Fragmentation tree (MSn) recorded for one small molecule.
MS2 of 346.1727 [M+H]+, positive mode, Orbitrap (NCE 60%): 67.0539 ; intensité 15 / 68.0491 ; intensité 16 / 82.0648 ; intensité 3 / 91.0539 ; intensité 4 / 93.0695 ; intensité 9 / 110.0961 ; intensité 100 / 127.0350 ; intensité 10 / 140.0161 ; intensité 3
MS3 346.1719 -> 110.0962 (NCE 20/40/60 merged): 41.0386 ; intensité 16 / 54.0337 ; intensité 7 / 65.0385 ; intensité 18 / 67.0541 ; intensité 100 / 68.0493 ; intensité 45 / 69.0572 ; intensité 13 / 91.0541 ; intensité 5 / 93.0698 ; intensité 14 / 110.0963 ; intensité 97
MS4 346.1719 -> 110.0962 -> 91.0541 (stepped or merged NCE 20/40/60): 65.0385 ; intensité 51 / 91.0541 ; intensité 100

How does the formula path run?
C19H22F2N3O+ -(C12H10F2N2O)-> C7H12N+ -(H5N)-> C7H7+
Q: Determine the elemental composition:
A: C19H21F2N3O
Q: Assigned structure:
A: Cc1cnn(C2CC3CCC(C2)N3C(=O)Cc2ccc(F)cc2F)c1
